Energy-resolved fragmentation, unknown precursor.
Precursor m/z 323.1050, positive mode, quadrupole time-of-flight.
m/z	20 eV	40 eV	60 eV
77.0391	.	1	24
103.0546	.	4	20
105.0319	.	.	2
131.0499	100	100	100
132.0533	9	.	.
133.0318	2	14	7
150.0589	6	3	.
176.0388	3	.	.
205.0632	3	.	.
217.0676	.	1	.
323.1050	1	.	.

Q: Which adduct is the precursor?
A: [M+H]+
Q: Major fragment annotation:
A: 133.0318 C5H9O2S+; 131.0499 C9H7O+; 103.0546 C8H7+; 77.0391 C6H5+
Q: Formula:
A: C15H18N2O4S
Q: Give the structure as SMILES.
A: O=C(NCc1cc2ccccc2o1)NCC1CCS(=O)(=O)C1
